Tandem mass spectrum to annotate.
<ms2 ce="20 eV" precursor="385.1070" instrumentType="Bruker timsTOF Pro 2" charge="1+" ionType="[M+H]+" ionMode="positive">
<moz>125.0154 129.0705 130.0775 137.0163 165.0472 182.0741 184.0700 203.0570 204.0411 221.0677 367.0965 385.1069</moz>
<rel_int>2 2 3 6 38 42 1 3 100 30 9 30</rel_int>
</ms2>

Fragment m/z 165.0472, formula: C10H10Cl+
Assigned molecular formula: C19H17ClN4O3
Anyone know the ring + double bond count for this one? 13
Molecular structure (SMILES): Cc1cc(C(=O)NCC2(c3ccc(Cl)cc3)CC2)nc2nc(O)[nH]c(=O)c12
